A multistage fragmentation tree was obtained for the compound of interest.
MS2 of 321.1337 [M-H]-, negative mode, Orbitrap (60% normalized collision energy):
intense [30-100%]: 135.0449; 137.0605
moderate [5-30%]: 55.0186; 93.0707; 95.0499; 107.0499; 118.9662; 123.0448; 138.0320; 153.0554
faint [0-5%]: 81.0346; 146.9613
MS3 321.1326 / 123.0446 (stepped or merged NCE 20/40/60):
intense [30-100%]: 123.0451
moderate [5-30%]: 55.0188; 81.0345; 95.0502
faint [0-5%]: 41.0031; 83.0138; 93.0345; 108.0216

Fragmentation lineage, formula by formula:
C17H21O6-, minus C10H14O4 gives C7H7O2-
1. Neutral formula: C17H22O6
2. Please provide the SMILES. COC1(C)C(O)C(=O)C(C)=C(Oc2cc(C)cc(O)c2C)C1O
